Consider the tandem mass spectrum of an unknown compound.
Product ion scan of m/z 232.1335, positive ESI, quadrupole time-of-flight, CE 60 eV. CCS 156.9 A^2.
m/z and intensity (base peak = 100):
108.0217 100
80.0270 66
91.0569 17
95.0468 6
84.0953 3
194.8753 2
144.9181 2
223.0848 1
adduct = [M+H-H2O]+
formula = C14H19NO3
smiles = C(C)c1occc1C(=O)N1CCC(O)(C2CC2)C1
